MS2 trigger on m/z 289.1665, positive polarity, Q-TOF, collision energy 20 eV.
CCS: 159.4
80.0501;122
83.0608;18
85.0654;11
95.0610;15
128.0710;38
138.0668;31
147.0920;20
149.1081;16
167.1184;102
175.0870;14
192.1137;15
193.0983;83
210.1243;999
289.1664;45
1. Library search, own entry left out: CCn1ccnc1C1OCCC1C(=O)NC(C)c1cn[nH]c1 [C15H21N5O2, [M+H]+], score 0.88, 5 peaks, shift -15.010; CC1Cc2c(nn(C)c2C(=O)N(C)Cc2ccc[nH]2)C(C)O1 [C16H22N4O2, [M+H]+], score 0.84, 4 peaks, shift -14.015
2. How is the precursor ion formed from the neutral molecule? [M+H]+
3. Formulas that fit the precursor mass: C8H20N10S (-0.3 ppm), C15H20N4O2 (+2.1 ppm), C15H28OS2 (+3.7 ppm), C12H24ClF3N2 (+4.2 ppm); 15 CHNOPSFCl formulas within 10 ppm
4. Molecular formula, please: C15H20N4O2
5. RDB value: 8
6. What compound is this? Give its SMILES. Cn1nccc1C1OCCCC1C(=O)NCc1ccc[nH]1
